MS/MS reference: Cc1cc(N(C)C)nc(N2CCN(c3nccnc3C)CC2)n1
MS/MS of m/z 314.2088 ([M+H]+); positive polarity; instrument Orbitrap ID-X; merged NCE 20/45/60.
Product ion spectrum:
MZ 314.209 INT 100 C16H24N7+
MZ 179.129 INT 58 C9H15N4+
MZ 136.087 INT 45 C7H10N3+
MZ 150.102 INT 9 C8H12N3+
MZ 204.149 INT 8
MZ 109.076 INT 8
MZ 93.044 INT 7 C5H5N2+
MZ 154.097 INT 5
MZ 205.145 INT 3 C11H17N4+
MZ 95.060 INT 2 C5H7N2+
